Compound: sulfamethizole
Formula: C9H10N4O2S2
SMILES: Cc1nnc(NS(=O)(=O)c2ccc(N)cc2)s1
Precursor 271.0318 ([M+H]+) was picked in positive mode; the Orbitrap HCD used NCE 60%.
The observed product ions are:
65.038:75 75.001:3 80.049:15 92.049:100 108.044:75 110.060:28 116.027:7
